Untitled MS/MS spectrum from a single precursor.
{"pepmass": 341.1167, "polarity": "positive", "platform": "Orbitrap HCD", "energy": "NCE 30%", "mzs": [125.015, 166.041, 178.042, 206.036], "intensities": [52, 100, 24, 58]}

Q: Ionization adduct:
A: [M+H]+
Q: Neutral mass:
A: 340.1091
Q: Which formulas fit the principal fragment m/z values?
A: 125.015 C7H6Cl+
Q: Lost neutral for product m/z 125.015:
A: C11H12N4O
Q: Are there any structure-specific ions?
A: 125.015 = chlorobenzyl
Q: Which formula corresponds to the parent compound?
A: C18H17ClN4O
Q: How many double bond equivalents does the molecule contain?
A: 12
Q: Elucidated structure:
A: c1(-n2nnc(C(=O)Nc3cccc(C)c3)c2C)cc(C)ccc1Cl
